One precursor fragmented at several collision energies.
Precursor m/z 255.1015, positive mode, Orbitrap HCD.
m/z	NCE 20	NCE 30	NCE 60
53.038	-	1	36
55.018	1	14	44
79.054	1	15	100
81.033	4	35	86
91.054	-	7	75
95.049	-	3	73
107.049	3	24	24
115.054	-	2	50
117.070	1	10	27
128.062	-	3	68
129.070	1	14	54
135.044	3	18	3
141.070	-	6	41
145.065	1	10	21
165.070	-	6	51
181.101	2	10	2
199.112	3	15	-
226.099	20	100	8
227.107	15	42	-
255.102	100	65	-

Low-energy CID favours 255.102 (C16H15O3+), whereas high-energy CID favours 79.054 (C6H7+).
{"adduct": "[M+H]+", "fragments": "227.107 C15H15O2+, 226.099 C15H14O2+, 199.112 C14H15O+, 181.101 C14H13+, 145.065 C10H9O+, 141.070 C11H9+, 135.044 C8H7O2+, 129.070 C10H9+", "formula": "C16H14O3", "smiles": "O=C1C(=Cc2ccco2)CCCC1=Cc1ccco1"}
